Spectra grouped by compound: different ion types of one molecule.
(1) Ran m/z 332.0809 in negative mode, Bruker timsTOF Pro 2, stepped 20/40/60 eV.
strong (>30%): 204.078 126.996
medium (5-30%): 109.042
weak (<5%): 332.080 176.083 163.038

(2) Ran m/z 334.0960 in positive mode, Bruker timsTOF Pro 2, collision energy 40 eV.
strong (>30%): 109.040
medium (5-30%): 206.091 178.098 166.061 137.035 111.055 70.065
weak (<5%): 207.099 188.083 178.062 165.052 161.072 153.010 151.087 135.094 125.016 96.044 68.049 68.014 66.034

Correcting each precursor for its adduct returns 333.0882 from 332.0809 as [M-H]-, 333.0887 from 334.0960 as [M+H]+.
Formula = C16H16ClN3O3
Fragments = from the [M-H]- precursor, 204.078 C10H10N3O2-; 176.083 C9H10N3O-; 126.996 C6H4ClO-; 109.042 C5H5N2O-
Smiles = Cc1cc(C(=O)N2CCC(Oc3cccc(Cl)c3)C2)nc(O)n1
